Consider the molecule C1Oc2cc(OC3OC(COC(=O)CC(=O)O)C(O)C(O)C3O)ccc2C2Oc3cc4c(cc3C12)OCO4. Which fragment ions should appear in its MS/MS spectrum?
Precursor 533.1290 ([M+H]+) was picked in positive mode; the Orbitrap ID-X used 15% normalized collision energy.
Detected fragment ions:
123.0437 12 C7H7O2+
127.0385 4 C6H7O3+
145.0494 4 C6H9O4+
285.0760 100 C16H13O5+
309.0764 6 C18H13O5+
327.0866 10 C18H15O6+
351.0873 5 C20H15O6+
393.0976 3 C22H17O7+
